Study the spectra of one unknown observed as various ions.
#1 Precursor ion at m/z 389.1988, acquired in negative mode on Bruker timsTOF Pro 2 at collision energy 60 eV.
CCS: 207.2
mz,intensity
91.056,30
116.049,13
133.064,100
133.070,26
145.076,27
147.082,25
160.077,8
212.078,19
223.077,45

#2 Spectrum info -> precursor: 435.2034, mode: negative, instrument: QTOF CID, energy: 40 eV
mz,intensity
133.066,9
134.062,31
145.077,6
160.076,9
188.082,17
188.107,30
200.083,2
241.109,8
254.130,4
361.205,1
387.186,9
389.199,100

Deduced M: 390.2061 from 389.1988 as [M-H]-; 390.2052 from 435.2034 as [M+HCOO]-.
Formula: C23H26N4O2
Fragments: from the [M-H]- precursor, 147.082 C10H11O-, 145.076 C9H9N2-, 133.064 C9H9O-, 116.049 C8H6N-, 91.056 C7H7-
Smiles: Cc1cccc(C(=O)NC2CCN(C(=O)c3cc(C#N)cc(N(C)C)c3)CC2)c1
